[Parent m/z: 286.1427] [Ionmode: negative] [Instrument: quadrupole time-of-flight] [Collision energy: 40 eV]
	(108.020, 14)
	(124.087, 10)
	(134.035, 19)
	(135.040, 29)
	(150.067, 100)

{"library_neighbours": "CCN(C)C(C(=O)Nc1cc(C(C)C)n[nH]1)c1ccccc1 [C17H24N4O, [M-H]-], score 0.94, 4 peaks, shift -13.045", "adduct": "[M-H]-", "formula": "C13H17N7O", "fragments": "150.067 C7H8N3O-; 134.035 C6H4N3O-; 108.020 C4H2N3O-", "smiles": "C(CC#N)n1ccc(NC(=O)Nc2cc(C(C)C)n[nH]2)n1"}
